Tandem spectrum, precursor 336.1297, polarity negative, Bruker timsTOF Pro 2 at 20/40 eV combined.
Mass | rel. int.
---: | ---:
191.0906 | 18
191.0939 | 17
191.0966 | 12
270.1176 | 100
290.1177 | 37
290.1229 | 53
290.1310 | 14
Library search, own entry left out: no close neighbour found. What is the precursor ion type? [M+HCOO]-. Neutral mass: 291.1307. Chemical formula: C11H16F3N5O. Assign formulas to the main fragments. 290.1229 C11H15F3N5O-, 270.1176 C11H14F2N5O-, 191.0939 C9H11N4O-. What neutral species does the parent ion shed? CH2O2 (formic acid from the adduct) to 290.1229. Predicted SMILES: FC(F)(F)CNC(=O)NCc1nnc(C2CCC2)n1C. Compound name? 1-[(5-cyclobutyl-4-methyl-4H-1,2,4-triazol-3-yl)methyl]-3-(2,2,2-trifluoroethyl)urea.
